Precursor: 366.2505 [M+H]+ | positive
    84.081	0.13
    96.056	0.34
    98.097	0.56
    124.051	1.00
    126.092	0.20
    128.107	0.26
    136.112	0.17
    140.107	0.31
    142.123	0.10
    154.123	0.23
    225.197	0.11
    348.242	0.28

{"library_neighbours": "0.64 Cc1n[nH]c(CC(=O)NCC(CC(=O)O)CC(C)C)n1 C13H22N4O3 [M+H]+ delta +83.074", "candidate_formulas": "C18H31N5O3 (+1.5 ppm), C17H35NO7 (+5.1 ppm), C18H31F4N3 (-6.0 ppm), C18H34ClF2N3 (+6.3 ppm), C15H35N5O3S (-7.8 ppm); 17 CHNOPSFCl formulas within 10 ppm", "formula": "C18H31N5O3", "fragments": "348.242 C18H30N5O2+; 140.107 C8H14NO+; 124.051 C5H6N3O+; 98.097 C6H12N+; 96.056 C4H6N3+", "smiles": "CCC(C)(O)CN1CC2(C1)CN(C(=O)CCc1nnc[nH]1)CC(C)(C)O2", "instrument": "Bruker timsTOF Pro 2", "collision_energy": "40 eV", "ccs": "186.9"}
